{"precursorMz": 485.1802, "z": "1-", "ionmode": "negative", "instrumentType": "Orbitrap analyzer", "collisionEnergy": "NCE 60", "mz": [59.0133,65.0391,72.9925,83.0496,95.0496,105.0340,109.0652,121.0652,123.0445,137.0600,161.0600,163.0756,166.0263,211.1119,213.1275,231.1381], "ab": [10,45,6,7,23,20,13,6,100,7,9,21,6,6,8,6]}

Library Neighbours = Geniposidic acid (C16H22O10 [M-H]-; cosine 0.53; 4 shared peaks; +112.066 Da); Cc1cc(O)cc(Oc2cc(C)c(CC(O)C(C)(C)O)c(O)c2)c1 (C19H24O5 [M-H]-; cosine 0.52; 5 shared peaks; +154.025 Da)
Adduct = [M-H]-
Neutral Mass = 486.1890
Candidate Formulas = C26H30O9 (-3.1 ppm), C19H30ClF3N4O5 (+3.7 ppm), C15H26F4N10O2S (-4.6 ppm); 156 CHNOPSFCl formulas within 5 ppm
Formula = C26H30O9
Class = Lipids and lipid-like molecules > Steroids and steroid derivatives
Smiles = CC1(C)OC2CC(=O)OCC23C1C(=O)C(O)C1(C)C3CCC2(C)C(c3ccoc3)OC(=O)C3OC321
Name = Rutaevin
